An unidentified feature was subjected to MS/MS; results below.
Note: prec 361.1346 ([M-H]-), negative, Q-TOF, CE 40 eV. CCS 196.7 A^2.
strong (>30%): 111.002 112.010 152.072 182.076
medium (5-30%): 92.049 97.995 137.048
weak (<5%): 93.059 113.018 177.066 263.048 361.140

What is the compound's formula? C17H22N4O3S
Exam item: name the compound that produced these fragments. methyl 2,4-dimethyl-5-({4-[(pyrrolidin-1-yl)methyl]-1,3-thiazol-2-yl}carbamoyl)-1H-pyrrole-3-carboxylate
SMILES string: c1(CN2CCCC2)csc(NC(=O)c2[nH]c(C)c(C(=O)OC)c2C)n1
